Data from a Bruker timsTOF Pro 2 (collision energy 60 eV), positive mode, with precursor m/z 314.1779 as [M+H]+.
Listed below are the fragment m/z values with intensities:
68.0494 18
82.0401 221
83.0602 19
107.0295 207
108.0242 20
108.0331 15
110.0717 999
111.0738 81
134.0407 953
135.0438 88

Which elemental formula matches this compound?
C17H20FN5
Please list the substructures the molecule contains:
secondary amine, nitrile, benzene ring, aryl fluoride
Suggested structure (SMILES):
CC(C)C(NCc1cc(C#N)ccc1F)c1nnc2n1CCC2
